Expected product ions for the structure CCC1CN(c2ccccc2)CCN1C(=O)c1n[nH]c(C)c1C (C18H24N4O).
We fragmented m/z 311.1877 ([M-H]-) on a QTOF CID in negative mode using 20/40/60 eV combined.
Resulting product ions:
strong (>30%): 95.0622 311.1886
medium (5-30%): 92.0506 130.0665 171.0926
weak (<5%): 80.0510 189.1012
